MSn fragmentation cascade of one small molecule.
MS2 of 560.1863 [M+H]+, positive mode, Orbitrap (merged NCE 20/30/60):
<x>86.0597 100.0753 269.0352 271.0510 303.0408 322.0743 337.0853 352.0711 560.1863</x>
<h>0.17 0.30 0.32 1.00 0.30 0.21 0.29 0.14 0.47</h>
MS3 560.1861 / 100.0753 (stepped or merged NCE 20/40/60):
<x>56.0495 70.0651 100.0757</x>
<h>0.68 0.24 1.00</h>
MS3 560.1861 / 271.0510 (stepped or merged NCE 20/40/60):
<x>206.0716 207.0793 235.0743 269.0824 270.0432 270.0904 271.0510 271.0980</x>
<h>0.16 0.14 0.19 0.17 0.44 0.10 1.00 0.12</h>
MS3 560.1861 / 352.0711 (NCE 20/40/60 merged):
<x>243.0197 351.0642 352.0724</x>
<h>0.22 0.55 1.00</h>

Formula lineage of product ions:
C30H28ClFN5O3+, minus C25H18ClFN4O2 gives C5H10NO+
Q: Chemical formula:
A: C30H27ClFN5O3
Q: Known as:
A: Epertinib
Q: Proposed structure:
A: C1(CON=C(C#CC)c2ccc3ncnc(Nc4ccc(OCc5cccc(F)c5)c(Cl)c4)c3c2)COCCN1
